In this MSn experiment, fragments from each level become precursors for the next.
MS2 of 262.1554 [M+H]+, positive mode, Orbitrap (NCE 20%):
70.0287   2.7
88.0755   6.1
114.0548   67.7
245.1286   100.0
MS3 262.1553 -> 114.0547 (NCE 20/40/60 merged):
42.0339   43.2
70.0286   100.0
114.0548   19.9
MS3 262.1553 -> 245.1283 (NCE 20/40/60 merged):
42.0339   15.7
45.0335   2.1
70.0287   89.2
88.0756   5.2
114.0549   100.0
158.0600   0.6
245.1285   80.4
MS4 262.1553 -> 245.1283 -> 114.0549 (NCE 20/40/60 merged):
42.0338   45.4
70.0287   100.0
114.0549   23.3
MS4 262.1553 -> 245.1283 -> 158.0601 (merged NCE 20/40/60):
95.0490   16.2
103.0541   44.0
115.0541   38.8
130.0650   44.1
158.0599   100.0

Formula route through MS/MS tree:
C14H20N3O2+ -(C9H12N2)-> C5H8NO2+
C14H20N3O2+ -(H3N)-> C14H17N2O2+ -(C9H9N)-> C5H8NO2+
C14H20N3O2+ -(H3N)-> C14H17N2O2+ -(C4H9NO)-> C10H8NO+
FORMULA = C14H19N3O2
SMILES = O1CCN(C(=O)NC2Cc3ccccc3C2N)CC1
